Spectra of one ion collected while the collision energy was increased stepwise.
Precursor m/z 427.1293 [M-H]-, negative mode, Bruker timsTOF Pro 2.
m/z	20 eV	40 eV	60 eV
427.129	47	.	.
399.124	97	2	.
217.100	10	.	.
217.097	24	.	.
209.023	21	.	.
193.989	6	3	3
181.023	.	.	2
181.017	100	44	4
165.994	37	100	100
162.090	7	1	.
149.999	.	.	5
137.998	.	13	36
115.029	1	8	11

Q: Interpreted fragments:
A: 209.023 C8H6ClN4O-
Q: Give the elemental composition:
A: C20H21ClN6O3
Q: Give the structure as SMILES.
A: COc1cc(-n2cnnn2)c(Cl)cc1C(=O)NCc1ccc(NC(=O)C(C)C)cc1
